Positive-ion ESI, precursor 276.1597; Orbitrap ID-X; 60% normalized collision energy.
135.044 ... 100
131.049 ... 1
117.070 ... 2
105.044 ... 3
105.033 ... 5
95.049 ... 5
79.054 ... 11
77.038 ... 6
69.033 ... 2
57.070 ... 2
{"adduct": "[M+H]+", "formula": "C16H21NO3", "diagnostic_ions": "77.038 = phenyl; 57.070 = butyl cation", "class": "Organoheterocyclic compounds > Benzodioxoles", "smiles": "CC(C)CNC(=O)CCC=Cc1ccc2c(c1)OCO2"}
